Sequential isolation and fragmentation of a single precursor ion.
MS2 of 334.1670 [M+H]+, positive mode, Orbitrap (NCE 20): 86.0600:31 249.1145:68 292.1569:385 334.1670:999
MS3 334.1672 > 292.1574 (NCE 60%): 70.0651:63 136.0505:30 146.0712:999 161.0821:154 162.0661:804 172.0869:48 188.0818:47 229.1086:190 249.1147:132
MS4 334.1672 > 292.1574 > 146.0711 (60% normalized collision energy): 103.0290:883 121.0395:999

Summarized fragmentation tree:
C16H21FN5O2+ -(C2H2O)-> C14H19FN5O+ -(C6H11FN2O)-> C8H8N3+
- Molecular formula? C16H20FN5O2
- Can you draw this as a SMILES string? CC(=O)N1CCN(c2cc(-c3noc(C(C)(C)F)n3)ccn2)CC1
